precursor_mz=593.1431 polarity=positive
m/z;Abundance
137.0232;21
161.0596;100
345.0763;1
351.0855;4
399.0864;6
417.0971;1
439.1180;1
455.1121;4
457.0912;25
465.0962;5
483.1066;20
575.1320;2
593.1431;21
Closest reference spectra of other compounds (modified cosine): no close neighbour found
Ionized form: [M+H]+
What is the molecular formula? C34H24O10
Main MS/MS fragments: 457.0912 C26H17O8+, 161.0596 C10H9O2+, 137.0232 C7H5O3+
Structure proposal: CC12CC(c3ccc(O)cc3O1)C13OC1(c1ccc(O)cc1O)Oc1cc(-c4cc5ccc(O)cc5o4)cc(O)c1C3C2=O
Identity: Mulberrofuran q
MS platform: Orbitrap ID-X
Collision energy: NCE 20%
